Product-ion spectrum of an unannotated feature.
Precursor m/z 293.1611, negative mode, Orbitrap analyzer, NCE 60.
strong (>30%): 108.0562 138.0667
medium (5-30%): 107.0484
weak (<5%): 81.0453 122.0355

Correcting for [M-H]-, the parent compound comes out at 293.1611 + 1.0073 = 294.1684 Da.
5 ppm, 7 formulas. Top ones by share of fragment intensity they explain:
C9H23ClN8O +0.1 ppm, 2%
C8H23N8O2P +0.7 ppm, 98%
C12H24F2N4S -2.0 ppm, 46%
C14H22N4O3 -2.8 ppm, 100%
C14H25ClF2N2 +3.2 ppm, 2%
Result: C14H22N4O3 (-2.8 ppm, RDBE 6). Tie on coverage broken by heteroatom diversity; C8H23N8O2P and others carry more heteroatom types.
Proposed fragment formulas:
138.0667 C6H8N3O-, loss of C8H13NO2
122.0355 C5H4N3O-, loss of C9H17NO2
108.0562 C5H6N3-, loss of C9H15NO3
107.0484 C5H5N3-, loss of C9H16NO3
81.0453 C4H5N2-, loss of C10H16N2O3
Substructure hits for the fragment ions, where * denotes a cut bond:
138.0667 *Nc1cc(COC)ncn1
108.0562 *Cc1cc(N*)ncn1
107.0484 *Cc1cc(N*)ncn1
81.0453 *c1cc(*)ncn1
Conclusion: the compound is COCc1cc(NC(=O)NC2CCOC(C)(C)C2)ncn1, formula C14H22N4O3.
